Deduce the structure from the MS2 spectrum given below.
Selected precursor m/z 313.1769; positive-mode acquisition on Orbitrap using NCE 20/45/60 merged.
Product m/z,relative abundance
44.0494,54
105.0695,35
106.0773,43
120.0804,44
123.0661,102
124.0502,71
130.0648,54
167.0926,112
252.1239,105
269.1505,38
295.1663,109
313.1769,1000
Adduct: [M+H]+
Neutral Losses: H2O (water) to 295.1663
Formula: C16H20N6O
Smiles: Cc1cc(C)cc(Nc2nc(NCCO)c3cnn(C)c3n2)c1
